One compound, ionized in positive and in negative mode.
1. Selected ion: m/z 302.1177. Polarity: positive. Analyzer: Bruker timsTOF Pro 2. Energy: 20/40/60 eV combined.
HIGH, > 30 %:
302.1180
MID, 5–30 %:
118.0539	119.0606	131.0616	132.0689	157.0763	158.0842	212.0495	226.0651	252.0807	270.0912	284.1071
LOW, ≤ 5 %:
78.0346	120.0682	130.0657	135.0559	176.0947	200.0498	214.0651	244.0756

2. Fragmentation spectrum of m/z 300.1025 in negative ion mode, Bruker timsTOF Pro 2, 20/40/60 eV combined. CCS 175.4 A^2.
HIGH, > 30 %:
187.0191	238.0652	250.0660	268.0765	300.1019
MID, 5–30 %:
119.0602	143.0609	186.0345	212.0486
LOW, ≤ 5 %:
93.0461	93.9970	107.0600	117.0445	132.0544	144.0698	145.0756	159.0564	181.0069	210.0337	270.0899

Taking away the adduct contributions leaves 301.1104 from 302.1177 as [M+H]+; 301.1098 from 300.1025 as [M-H]-.
1. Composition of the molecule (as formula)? C12H19N3O4S
2. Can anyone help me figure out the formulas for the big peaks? from the [M+H]+ precursor, 270.0912 C11H16N3O3S+; 252.0807 C11H14N3O2S+; 212.0495 C8H10N3O2S+; 158.0842 C10H10N2+; 131.0616 C8H7N2+
3. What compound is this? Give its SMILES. CNS(=O)(=O)c1ccc(N2CC(OC)CC2CO)nc1
